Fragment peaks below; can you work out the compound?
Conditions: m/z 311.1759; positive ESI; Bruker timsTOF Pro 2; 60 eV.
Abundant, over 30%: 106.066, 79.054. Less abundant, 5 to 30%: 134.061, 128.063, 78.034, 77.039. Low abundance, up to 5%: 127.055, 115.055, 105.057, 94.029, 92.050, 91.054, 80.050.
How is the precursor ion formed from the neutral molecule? [M+H]+
Deduce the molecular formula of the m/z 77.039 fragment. C6H5+
Assign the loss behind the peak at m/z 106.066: C12H15NO2
What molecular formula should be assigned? C19H22N2O2
IHD? 10
Which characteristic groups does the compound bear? amide; benzene ring
Top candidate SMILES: O=C(NCC1CCOC1c1ccccc1)c1cccn1C1CC1
